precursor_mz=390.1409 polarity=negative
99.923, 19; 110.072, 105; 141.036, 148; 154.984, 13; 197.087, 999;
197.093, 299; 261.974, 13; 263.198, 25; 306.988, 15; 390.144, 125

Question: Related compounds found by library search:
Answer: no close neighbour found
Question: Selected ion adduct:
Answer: [M-H]-
Question: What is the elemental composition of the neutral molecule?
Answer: C18H22FN5O2S
Question: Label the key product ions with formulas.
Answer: 197.087 C8H13N4S-, 110.072 C5H8N3-
Question: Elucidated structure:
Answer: CCc1nsc(N2CCN(C(=O)NC3CCOc4c(F)cccc43)CC2)n1
Question: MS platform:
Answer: Bruker timsTOF Pro 2
Question: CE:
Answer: stepped 20/40/60 eV
Question: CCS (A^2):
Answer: 209.0
